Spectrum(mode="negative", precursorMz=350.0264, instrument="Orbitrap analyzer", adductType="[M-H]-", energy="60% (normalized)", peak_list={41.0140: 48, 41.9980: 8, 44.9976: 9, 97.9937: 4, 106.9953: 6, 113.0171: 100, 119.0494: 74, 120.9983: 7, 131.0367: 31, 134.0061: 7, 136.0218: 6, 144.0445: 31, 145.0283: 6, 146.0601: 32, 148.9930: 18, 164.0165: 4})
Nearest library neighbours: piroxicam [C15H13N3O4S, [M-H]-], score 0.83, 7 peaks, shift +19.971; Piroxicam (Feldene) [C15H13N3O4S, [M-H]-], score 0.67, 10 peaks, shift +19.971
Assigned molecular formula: C14H13N3O4S2
Rings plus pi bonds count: 10
Name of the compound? meloxicam
Please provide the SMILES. Cc1cnc(NC(=O)C2=C(O)c3ccccc3S(=O)(=O)N2C)s1
